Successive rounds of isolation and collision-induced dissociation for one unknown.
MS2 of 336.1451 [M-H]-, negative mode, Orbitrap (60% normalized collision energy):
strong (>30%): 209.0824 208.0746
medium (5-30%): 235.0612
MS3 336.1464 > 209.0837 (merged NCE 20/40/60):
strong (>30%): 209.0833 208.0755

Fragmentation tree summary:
C18H18N5O2- -(C6H9NO2)-> C12H9N4-
Question: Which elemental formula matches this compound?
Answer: C18H19N5O2
Question: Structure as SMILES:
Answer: NC1(C(=O)Nc2ccc3nc(-c4ccccn4)[nH]c3c2)CCOCC1
